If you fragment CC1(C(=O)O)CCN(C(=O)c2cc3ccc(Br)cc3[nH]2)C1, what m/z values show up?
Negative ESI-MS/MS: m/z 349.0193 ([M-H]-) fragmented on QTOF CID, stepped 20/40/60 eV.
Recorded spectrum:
78.919 37 Br-
193.961 43 C8H5BrN-
236.967 17 C9H6BrN2O-
305.029 70 C14H14BrN2O-
319.008 5 C14H12BrN2O2-
349.019 100 C15H14BrN2O3-
Ion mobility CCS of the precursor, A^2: 172.8
